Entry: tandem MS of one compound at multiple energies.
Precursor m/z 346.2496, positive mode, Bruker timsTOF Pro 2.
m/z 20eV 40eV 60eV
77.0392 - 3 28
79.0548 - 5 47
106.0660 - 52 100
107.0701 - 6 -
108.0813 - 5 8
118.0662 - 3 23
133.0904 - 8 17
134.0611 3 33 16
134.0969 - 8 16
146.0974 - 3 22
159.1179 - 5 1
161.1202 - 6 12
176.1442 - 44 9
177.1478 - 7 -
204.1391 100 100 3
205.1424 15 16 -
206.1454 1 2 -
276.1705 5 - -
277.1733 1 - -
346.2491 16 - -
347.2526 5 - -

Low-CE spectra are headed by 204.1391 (C13H18NO+); high-CE spectra are headed by 106.0660 (C7H8N+).
{"adduct": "[M+H]+", "fragments": "204.1391 C13H18NO+, 176.1442 C12H18N+, 161.1202 C11H15N+, 146.0974 C10H12N+, 134.0969 C9H12N+, 134.0611 C8H8NO+, 133.0904 C9H11N+, 118.0662 C8H8N+", "formula": "C20H31N3O2", "smiles": "CC(=O)NC1CCCN(C(=O)c2cccc(NC(C)C(C)C)c2C)C1"}
